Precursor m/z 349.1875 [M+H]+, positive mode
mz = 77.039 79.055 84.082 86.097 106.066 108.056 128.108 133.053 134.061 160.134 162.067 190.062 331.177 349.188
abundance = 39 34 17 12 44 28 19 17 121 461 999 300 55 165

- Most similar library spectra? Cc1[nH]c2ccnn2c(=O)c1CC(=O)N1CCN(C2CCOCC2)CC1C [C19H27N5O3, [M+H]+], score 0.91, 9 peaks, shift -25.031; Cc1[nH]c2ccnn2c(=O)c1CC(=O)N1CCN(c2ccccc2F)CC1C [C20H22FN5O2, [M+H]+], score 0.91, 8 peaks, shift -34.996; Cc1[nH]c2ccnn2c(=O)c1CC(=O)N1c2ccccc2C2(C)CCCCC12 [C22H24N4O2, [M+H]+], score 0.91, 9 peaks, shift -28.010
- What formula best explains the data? C17H24N4O4
- Main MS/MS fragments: 331.177 C17H23N4O3+; 190.062 C9H8N3O2+; 162.067 C8H8N3O+; 160.134 C8H18NO2+; 134.061 C8H8NO+; 106.066 C7H8N+; 79.055 C6H7+
- What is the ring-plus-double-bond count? 8
- SMILES: COCC1CN(C(=O)Cc2c(C)[nH]c3ccnn3c2=O)CC(C)(C)O1
- Instrument: Bruker timsTOF Pro 2
- Energy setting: 20/40/60 eV combined
- Collision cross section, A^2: 182.9
